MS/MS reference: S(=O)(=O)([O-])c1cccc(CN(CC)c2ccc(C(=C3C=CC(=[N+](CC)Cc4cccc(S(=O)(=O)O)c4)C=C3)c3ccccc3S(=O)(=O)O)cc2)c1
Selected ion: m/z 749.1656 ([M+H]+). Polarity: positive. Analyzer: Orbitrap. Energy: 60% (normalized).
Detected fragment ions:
[
91.054 7 C7H7+
107.049 8
120.044 39
134.060 8
136.076 15
171.011 100 C7H7O3S+
180.057 8
192.081 12
208.076 13
236.108 13
272.039 73 C14H10NO3S+
284.145 28
297.140 5
306.081 6
311.155 9
312.163 12
]
